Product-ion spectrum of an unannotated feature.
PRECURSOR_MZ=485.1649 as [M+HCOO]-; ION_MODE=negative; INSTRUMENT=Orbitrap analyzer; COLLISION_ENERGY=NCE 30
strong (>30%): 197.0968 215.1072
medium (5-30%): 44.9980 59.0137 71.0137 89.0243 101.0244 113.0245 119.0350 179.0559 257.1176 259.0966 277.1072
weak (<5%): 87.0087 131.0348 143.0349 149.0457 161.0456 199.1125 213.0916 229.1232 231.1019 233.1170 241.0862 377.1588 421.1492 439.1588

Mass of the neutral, [M+HCOO]- basis: 485.1649 - 44.9982 = 440.1667 Da
5 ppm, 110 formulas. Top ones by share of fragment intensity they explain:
C22H29FO6S -0.4 ppm, 100%
C18H20N10O4 -0.5 ppm, 100%
C21H28O10 -3.5 ppm, 100%
Rather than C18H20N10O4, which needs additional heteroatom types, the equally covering C21H28O10 is selected (-3.5 ppm, RDBE 8).
Proposed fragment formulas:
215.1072 C14H15O2-, loss of C8H14O10
197.0968 C14H13O-, loss of C8H16O11
89.0243 C3H5O3-, loss of C19H24O9
59.0137 C2H3O2-, loss of C20H26O10; acetate or sugar cross-ring ion
44.9980 CHO2-, loss of C21H28O10
What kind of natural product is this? Terpenoids > Sesquiterpenoids
Assigned: Cichorioside B / C21H28O10 / CC1=C2C(=O)C=C(COC3OC(CO)C(O)C(O)C3O)C2C2OC(=O)C(C)C2C(O)C1
